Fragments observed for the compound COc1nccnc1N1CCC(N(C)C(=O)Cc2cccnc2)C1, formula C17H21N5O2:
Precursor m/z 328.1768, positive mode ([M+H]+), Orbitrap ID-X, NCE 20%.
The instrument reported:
84.0807 5
120.0443 9
178.0975 26
191.1180 4
203.1180 5
209.1397 70
328.1769 100
